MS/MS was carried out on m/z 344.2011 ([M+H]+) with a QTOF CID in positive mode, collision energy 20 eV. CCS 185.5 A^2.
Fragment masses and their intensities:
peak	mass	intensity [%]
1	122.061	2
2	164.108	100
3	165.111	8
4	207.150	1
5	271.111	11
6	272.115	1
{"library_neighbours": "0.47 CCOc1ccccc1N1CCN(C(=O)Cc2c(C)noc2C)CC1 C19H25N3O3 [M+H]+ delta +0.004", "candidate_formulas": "C16H29N3O3S (+2.5 ppm), C12H29N3O8 (-4.8 ppm), C21H29NOS (-9.2 ppm); 35 CHNOPSFCl formulas within 10 ppm", "formula": "C16H29N3O3S", "neutral_losses": "C4H11N (diethylamine) to 271.111", "smiles": "CCN(CC)S(=O)(=O)CCNC(=O)c1cc(C)n(C(C)C)c1C"}
